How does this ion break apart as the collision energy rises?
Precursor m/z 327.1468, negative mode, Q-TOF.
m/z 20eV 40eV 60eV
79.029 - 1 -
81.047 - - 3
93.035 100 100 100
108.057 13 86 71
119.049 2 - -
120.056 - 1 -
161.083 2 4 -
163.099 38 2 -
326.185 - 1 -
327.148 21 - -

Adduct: [M-H]-
Which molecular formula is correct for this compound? C17H20N4O3
Enter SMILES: O=C(O)c1ccccc1OCCN1CCN(c2ncccn2)CC1
